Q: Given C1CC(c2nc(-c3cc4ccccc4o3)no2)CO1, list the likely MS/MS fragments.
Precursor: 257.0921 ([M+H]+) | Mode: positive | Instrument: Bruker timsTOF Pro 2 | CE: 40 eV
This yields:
[104.0496,3]
[115.0547,13]
[127.0550,3]
[129.0446,17]
[129.0728,8]
[132.0452,6]
[141.0711,5]
[156.0823,18]
[157.0402,19]
[157.0637,3]
[160.0399,13]
[168.0771,3]
[171.0532,4]
[171.0906,4]
[181.0755,3]
[182.0573,5]
[184.0784,5]
[185.0355,100]
[199.0863,3]
[227.0821,27]
Ion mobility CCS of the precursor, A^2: 154.4
